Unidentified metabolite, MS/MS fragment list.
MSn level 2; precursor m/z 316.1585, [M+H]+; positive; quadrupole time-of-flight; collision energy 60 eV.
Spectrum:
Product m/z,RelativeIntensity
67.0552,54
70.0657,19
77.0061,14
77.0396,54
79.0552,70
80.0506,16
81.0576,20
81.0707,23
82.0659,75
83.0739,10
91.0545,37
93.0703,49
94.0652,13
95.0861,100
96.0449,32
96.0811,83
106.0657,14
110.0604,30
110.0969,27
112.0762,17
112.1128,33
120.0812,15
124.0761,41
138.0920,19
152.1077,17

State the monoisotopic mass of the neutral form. 315.1504
Ion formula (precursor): C15H26NO4S+
What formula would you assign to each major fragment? 124.0761 C7H10NO+, 96.0811 C6H10N+, 95.0861 C7H11+, 93.0703 C7H9+, 82.0659 C5H8N+, 79.0552 C6H7+, 77.0396 C6H5+, 67.0552 C5H7+
Composition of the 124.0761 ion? C7H10NO+
To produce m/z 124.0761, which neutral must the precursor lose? C8H16O3S
State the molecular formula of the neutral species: C15H25NO4S
How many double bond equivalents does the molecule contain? 4
functional_groups: amide
Identify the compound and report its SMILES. CC(C(=O)NCC1(C2CC2)CC1)S(=O)(=O)C1CCOCC1
